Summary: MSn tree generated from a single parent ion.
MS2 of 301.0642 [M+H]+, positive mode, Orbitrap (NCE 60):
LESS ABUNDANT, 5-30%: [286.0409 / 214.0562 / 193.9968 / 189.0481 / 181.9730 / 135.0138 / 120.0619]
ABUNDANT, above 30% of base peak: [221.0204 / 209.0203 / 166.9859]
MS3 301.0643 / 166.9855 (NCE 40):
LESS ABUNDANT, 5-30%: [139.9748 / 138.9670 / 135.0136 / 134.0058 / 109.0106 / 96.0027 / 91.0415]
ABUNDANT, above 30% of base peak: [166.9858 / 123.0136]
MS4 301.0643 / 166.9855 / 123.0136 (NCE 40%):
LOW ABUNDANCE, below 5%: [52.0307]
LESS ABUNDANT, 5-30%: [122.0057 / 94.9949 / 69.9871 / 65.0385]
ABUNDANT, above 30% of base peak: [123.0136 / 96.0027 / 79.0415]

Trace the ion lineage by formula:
C13H15F2N2S2+, minus C6H10F2N gives C7H5NS2+, minus CS gives C6H5NS+
Question: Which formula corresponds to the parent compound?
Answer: C13H14F2N2S2
Question: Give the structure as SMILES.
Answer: CSc1cccc2sc(N3CCC(F)(F)CC3)nc12
